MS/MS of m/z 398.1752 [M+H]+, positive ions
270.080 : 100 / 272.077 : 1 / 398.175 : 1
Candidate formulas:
C11H24F5N7OS (-1.0 ppm), C20H29Cl2N3O (-2.1 ppm), C21H24ClN5O (+2.5 ppm), C16H21F6N5 (-5.5 ppm); 98 CHNOPSFCl formulas within 10 ppm
State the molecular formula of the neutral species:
C21H24ClN5O
Identify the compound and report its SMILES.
CC(=O)N1CCN(Cc2ccccc2NCc2cn3cc(Cl)ccc3n2)CC1
Instrument:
Bruker timsTOF Pro 2
Which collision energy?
20 eV
CCS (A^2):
192.3
